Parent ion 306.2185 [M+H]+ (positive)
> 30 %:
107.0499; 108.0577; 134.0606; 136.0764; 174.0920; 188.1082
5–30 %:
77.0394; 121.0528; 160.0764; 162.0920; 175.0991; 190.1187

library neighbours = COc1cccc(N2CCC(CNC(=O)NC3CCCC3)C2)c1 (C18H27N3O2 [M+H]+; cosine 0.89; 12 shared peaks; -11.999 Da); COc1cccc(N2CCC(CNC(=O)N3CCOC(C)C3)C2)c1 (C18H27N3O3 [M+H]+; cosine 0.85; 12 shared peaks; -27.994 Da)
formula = C17H27N3O2
fragments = 188.1082 C12H14NO+, 175.0991 C11H13NO+, 174.0920 C11H12NO+, 162.0920 C10H12NO+, 160.0764 C10H10NO+, 136.0764 C8H10NO+, 134.0606 C8H8NO+, 107.0499 C7H7O+
rdbe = 6
smiles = CCC(C)NC(=O)NCC1CCN(c2cccc(OC)c2)C1
instrument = Bruker timsTOF Pro 2
collision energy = 60 eV
ccs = 175.2
